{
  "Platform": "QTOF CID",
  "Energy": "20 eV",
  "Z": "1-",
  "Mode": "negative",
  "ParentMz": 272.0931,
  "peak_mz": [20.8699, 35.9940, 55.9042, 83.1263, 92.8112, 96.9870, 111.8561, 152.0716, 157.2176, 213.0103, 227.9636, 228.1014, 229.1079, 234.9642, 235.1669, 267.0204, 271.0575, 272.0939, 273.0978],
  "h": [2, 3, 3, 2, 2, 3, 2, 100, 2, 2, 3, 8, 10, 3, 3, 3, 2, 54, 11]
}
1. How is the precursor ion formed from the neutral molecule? [M-H]-
2. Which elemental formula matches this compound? C15H15NO4
3. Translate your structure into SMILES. C12CCCCC1C(=O)N(c1cccc(C(=O)O)c1)C2=O
